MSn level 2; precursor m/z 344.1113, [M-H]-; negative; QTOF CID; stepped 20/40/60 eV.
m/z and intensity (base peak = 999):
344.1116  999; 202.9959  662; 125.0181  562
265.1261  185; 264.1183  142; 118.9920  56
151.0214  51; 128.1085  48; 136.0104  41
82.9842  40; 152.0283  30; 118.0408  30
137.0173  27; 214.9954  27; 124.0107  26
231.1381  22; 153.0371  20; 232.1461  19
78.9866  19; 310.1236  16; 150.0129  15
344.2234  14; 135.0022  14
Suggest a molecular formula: C14H23N3O3S2. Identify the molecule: N-[5-(2,3,3-trimethylbutanoyl)-4H,5H,6H,7H-[1,3]thiazolo[5,4-c]pyridin-2-yl]methanesulfonamide. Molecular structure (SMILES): C(=O)(C(C)C(C)(C)C)N1CCc2nc(NS(C)(=O)=O)sc2C1.
